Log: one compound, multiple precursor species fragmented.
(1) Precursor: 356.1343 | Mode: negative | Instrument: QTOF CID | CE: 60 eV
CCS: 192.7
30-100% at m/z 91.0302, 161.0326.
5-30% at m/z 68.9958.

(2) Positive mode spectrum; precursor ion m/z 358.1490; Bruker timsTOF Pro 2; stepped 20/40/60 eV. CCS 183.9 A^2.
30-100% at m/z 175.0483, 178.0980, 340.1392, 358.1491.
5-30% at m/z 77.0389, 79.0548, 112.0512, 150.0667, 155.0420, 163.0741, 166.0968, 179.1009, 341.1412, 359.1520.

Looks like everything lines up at 357.1416 from 356.1343 as [M-H]-; 357.1417 from 358.1490 as [M+H]+ neutral.
Q: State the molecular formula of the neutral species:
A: C15H18F3N5O2
Q: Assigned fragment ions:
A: from the [M+H]+ precursor, 340.1392 C15H17F3N5O+, 178.0980 C9H12N3O+, 175.0483 C7H6F3N2+, 155.0420 C7H5F2N2+, 77.0389 C6H5+
Q: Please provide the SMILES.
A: c1ccc(C(F)(F)F)nc1NCC1CC(c2n[nH]c(=O)n2C)CC1O
